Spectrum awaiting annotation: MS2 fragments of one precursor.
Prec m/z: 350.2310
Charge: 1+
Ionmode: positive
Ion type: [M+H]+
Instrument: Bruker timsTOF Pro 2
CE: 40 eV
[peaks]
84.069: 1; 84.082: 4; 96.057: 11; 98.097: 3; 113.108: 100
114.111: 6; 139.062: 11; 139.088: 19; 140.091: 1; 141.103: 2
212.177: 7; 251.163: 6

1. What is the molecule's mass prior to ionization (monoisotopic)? 349.2226
2. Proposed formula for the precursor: C16H28N7O2+
3. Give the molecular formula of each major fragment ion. 139.088 C7H11N2O+; 113.108 C6H13N2+; 96.057 C4H6N3+
4. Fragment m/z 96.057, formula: C4H6N3+
5. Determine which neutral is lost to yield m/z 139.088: C9H17N5O
6. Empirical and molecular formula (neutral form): C16H27N7O2
7. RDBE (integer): 7
8. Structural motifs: amide; tertiary amine; urea; piperazine; pyrrolidine
9. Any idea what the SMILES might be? C1CCN(C(=O)C(C)N2CCN(C(=O)NCc3ncn(C)n3)CC2)C1
10. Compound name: N-[(1-methyl-1H-1,2,4-triazol-3-yl)methyl]-4-[1-oxo-1-(pyrrolidin-1-yl)propan-2-yl]piperazine-1-carboxamide
